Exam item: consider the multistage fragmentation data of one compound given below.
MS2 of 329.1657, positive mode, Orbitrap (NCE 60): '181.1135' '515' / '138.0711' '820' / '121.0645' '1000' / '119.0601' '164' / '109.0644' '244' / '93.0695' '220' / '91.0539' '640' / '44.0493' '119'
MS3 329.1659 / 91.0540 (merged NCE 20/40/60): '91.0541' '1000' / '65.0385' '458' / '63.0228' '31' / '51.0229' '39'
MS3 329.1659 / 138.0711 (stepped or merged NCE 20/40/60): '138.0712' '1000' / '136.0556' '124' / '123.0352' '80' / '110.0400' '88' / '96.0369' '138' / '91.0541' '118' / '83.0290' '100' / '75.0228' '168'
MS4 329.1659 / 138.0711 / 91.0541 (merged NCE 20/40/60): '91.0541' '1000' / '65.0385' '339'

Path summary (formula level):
C19H22FN2O2+, minus C12H15FN2O2 gives C7H7+
C19H22FN2O2+, minus C11H13NO2 gives C8H9FN+, minus CH2FN gives C7H7+
Ion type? [M+H]+
Which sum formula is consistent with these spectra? C19H21FN2O2
Q: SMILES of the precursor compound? COc1ccccc1CC(=O)N1CCN(c2ccc(F)cc2)CC1
Substance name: 1-(4-fluorophenyl)-4-[(2-methoxyphenyl)acetyl]piperazine
